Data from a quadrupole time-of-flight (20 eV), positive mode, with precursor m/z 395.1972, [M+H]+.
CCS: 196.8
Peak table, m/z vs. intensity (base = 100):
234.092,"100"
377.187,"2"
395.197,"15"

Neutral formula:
C23H26N2O4
Proposed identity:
1-benzyl-N-[4-hydroxy-4-(methoxymethyl)oxan-3-yl]-1H-indole-3-carboxamide
2D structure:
COCC1(O)CCOCC1NC(=O)c1cn(Cc2ccccc2)c2ccccc12
